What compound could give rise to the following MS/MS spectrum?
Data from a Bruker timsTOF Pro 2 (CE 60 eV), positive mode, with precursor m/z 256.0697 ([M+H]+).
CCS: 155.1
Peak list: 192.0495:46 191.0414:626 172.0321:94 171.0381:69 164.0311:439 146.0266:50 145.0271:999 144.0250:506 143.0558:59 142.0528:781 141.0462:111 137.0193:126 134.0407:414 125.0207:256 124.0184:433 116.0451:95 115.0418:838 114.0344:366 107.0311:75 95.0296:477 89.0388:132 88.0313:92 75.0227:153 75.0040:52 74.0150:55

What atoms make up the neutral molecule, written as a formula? C11H8F3N3O
Write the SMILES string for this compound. NC(=O)c1ccn(-c2cccc(C(F)(F)F)c2)n1
